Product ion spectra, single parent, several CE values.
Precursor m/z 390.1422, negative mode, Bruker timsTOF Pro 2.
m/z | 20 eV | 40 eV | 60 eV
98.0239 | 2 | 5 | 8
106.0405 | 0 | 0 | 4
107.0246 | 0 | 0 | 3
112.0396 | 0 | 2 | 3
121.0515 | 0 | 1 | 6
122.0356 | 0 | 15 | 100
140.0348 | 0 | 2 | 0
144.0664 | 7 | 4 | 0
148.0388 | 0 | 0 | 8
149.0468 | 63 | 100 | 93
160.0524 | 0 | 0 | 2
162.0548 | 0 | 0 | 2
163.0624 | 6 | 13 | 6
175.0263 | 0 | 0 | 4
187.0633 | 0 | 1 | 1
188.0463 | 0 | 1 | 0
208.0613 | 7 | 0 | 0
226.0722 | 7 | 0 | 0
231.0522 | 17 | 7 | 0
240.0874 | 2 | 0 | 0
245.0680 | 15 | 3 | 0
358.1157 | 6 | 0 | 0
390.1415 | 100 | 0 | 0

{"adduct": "[M-H]-", "formula": "C17H21N5O6", "smiles": "COC(=O)C1CC(O)CN(C(=O)CCC(=O)Nc2ccc3[nH]c(=O)[nH]c3n2)C1", "name": "methyl 5-hydroxy-1-[3-({2-oxo-1H,2H,3H-imidazo[4,5-b]pyridin-5-yl}carbamoyl)propanoyl]piperidine-3-carboxylate"}
